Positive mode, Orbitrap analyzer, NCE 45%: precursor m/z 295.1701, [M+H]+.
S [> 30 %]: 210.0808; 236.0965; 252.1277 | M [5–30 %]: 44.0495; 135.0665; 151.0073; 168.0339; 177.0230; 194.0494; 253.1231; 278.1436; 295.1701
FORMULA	C13H22N6S
PRECURSOR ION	C13H23N6S+
FRAGMENTS	252.1277 C11H18N5S+, 236.0965 C10H14N5S+, 210.0808 C8H12N5S+
RDBE	6
SMILES	CCCNc1nc(SCCC)nc2c1cnn2CCN
